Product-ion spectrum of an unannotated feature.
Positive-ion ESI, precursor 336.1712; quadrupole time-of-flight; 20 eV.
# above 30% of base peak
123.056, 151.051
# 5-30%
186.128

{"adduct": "[M+H]+", "neutral_mass": "335.1634", "precursor_ion": "C20H22N3O2+", "fragments": "186.128 C13H16N+, 151.051 C7H7N2O2+, 123.056 C6H7N2O+", "formula": "C20H21N3O2", "smiles": "CCCN(C(=O)Cn1nc(C)ccc1=O)c1cccc2ccccc12", "name": "2-(3-methyl-6-oxo-1,6-dihydropyridazin-1-yl)-N-(naphthalen-1-yl)-N-propylacetamide"}
